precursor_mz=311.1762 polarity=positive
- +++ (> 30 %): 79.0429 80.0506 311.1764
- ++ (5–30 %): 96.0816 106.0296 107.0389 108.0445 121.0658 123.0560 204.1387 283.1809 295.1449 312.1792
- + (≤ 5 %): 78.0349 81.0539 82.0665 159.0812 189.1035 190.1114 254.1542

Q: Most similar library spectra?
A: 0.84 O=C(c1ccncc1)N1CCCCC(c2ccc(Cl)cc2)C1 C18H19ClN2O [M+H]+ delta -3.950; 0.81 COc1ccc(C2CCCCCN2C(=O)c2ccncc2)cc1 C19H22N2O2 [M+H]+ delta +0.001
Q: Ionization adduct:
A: [M+H]+
Q: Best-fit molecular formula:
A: C19H22N2O2
Q: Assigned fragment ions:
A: 107.0389 C6H5NO+, 80.0506 C5H6N+, 79.0429 C5H5N+
Q: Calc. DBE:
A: 10
Q: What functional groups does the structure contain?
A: amide; methoxy; benzene ring; pyridine; piperidine
Q: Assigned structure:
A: COc1ccc(CC2CCN(C(=O)c3ccncc3)CC2)cc1
Q: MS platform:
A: Bruker timsTOF Pro 2
Q: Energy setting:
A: 40 eV
Q: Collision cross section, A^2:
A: 188.3
